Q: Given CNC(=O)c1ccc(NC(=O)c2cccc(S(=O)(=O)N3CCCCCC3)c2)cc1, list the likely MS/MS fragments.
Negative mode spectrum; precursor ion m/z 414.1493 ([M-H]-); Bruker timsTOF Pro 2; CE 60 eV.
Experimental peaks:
118.0303 999 C7H4NO-
195.0694 671
175.0515 436 C9H7N2O2-
252.0900 387 C15H12N2O2-
162.0592 366 C6H12NO2S-
194.0609 174 C13H8NO-
63.9637 158 O2S-
251.0819 126 C15H11N2O2-
92.0507 24 C6H6N-
CCS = 208.7
